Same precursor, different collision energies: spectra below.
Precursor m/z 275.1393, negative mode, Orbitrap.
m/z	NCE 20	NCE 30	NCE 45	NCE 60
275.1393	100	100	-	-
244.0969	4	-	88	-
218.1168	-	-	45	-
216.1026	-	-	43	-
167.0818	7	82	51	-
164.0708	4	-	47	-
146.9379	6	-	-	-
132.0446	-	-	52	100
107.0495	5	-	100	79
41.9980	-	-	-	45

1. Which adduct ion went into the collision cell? [M-H]-
2. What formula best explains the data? C15H20N2O3
3. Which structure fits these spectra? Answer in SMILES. CNC(=O)C1CCCCN1C(=O)c1ccc(C)c(O)c1
4. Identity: 1-(3-hydroxy-4-methylbenzoyl)-N-methylpiperidine-2-carboxamide
